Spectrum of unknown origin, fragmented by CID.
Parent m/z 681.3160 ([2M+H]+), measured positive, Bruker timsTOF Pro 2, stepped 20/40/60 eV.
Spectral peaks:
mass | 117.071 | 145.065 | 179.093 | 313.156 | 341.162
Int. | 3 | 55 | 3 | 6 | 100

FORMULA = C18H20N4O3
SMILES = O=C(NC1CC(C(=O)O)CC1n1ccnn1)c1cccc2c1CCC2
NAME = (3R,4S)-3-(2,3-dihydro-1H-indene-4-amido)-4-(1H-1,2,3-triazol-1-yl)cyclopentane-1-carboxylic acid
